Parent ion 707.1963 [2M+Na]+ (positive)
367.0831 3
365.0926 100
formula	C18H18N2O3S
instrument	Bruker timsTOF Pro 2
collision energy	20/40/60 eV combined
ccs	261.7
